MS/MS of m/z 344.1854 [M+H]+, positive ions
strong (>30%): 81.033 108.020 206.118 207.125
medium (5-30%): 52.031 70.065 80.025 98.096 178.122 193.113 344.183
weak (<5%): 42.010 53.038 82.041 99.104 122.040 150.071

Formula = C20H25NO4
Fragments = 207.125 C12H17NO2+; 206.118 C12H16NO2+; 178.122 C11H16NO+; 108.020 C6H4O2+; 81.033 C5H5O+
Smiles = CCOc1ccc(OCc2ccc(C(=O)N3CCC(C)CC3)o2)cc1
Instrument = Orbitrap ID-X
Collision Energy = stepped or merged NCE 20/30/60
